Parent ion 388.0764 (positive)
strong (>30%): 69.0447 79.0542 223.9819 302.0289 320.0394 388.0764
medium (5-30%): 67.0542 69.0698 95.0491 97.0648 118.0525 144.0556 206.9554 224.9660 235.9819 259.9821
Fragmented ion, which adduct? [M+H]+. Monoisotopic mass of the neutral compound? 387.0695. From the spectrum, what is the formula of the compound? C17H18BrN5O. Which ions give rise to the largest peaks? 320.0394 C14H15BrN3O+, 223.9819 C8H7BrN3+, 79.0542 C6H7+. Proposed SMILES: OC1CC(Cn2ccnc2)CC1Nc1nccc2c(Br)cncc12. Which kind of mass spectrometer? Orbitrap ID-X, MSn scans merged into one pseudo-MS2. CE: stepped or merged NCE 20/40/45/60.
